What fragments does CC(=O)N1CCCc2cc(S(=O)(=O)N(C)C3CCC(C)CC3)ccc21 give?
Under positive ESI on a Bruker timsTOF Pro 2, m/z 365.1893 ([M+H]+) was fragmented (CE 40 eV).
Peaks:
big peaks (30-100%): 148.076 [C9H10NO+],174.092 [C11H12NO+]. mid-size peaks (5-30%): 97.101 [C7H13+],132.082 [C9H10N+],133.089 [C9H11N+],176.106 [C11H14NO+],190.087,238.054 [C11H12NO3S+]. small peaks (0-5%): 269.096 [C12H17N2O3S+].
Collision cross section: 187.6
